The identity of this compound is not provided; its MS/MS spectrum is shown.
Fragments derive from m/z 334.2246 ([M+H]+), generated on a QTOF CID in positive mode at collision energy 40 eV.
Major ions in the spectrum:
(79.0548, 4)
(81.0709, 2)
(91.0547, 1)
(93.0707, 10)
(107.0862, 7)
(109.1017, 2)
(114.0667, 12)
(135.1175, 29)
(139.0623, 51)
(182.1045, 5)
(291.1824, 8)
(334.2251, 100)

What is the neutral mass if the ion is [M+H]+? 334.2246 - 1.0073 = 333.2173 Da.
Considering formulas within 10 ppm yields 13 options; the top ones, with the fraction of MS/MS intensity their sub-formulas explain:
C14H28FN5O3 -0.9 ppm, 49%
C15H32N3O3P -2.4 ppm, 49%
C17H27N5O2 +2.5 ppm, 99%
C12H28ClN9 +5.1 ppm, 89%
C14H31N5O2S -7.6 ppm, 49%
C17H27N5O2 was retained as the molecular formula: +2.5 ppm, RDBE 7, best fragment agreement.
With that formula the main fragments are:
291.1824 C15H23N4O2+, loss of C2H5N
182.1045 C7H12N5O+, loss of C10H16O
139.0623 C5H7N4O+, loss of C12H21NO
135.1175 C10H15+, loss of C7H13N5O2
107.0862 C8H11+, loss of C9H17N5O2
93.0707 C7H9+, loss of C10H19N5O2
79.0548 C6H7+, loss of C11H21N5O2
Give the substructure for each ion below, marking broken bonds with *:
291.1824 *C(=O)c1nnc(CN(C)C(=O)CCCC2CCCCC2)n1*
182.1045 *N(C)Cc1nnc2n1CCNC2=O
139.0623 *c1nnc2n1CCNC2=O
Which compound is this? 4-cyclohexyl-N-methyl-N-({8-oxo-5H,6H,7H,8H-[1,2,4]triazolo[4,3-a]pyrazin-3-yl}methyl)butanamide, C17H27N5O2, SMILES CN(Cc1nnc2n1CCNC2=O)C(=O)CCCC1CCCCC1.
